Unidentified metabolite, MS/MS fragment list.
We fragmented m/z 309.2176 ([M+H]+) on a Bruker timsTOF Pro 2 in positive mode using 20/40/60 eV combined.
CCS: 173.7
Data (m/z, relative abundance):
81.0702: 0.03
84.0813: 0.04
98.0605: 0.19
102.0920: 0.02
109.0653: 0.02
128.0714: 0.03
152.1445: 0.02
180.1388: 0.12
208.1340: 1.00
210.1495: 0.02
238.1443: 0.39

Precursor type [M+H]+; M(neutral) = 309.2176 - 1.0073 = 308.2103 Da.
At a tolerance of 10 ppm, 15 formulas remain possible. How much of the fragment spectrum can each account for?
C17H28N2O3 +1.1 ppm, 99%
C12H29ClN6O +3.8 ppm, 77%
C11H29N6O2P +4.4 ppm, 92%
C10H25FN8O2 +6.1 ppm, 77%
Formula C17H28N2O3 matches the most product ion signal (+1.1 ppm, 5 rings plus double bonds).
Main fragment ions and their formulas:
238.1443 C13H20NO3+, loss of pyrrolidine (C4H9N)
208.1340 C12H18NO2+, loss of C5H11NO
180.1388 C11H18NO+, loss of C6H11NO2
98.0605 C5H8NO+, loss of C12H21NO2
84.0813 C5H10N+, loss of C12H19NO3; tetrahydropyridinium (piperidine type)
81.0702 C6H9+, loss of C11H20N2O3
Portions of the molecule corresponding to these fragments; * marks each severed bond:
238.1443 *C(=O)C1CCCCC1C(=O)N1CCCC(O)C1
208.1340 *C(=O)C1CCCCC1C(=O)N1CCCC1
180.1388 *C1CCCCC1C(=O)N1CCCC1
98.0605 *C(=O)N1CCCC1
Everything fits 1-[2-(pyrrolidine-1-carbonyl)cyclohexanecarbonyl]piperidin-3-ol, C17H28N2O3, SMILES OC1CCCN(C(=O)C2CCCCC2C(=O)N2CCCC2)C1.
